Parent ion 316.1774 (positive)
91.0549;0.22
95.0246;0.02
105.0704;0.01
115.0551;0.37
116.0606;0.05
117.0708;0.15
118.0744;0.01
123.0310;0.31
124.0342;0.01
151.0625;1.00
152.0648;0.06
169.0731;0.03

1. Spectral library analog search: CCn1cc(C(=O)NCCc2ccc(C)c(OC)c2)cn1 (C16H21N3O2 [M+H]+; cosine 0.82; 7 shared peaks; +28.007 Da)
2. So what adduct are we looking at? [M+H]+
3. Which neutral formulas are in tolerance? C16H21N5O2 (+1.9 ppm), C10H23F2N5O4 (-5.4 ppm), C9H26N5O5P (+9.4 ppm), C14H20F3N5 (+9.7 ppm); 24 CHNOPSFCl formulas within 10 ppm
4. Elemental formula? C16H21N5O2
5. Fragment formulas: 151.0625 C6H7N4O+; 123.0310 C4H3N4O+; 115.0551 C9H7+
6. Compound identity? N-(1-methoxy-2-phenylpropan-2-yl)-4H,5H,6H,7H-[1,2,4]triazolo[1,5-a]pyrimidine-2-carboxamide
7. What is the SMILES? C1CCn2nc(C(=O)NC(C)(COC)c3ccccc3)nc2N1
8. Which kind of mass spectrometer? Bruker timsTOF Pro 2
9. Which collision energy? 60 eV
10. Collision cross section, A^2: 177.0
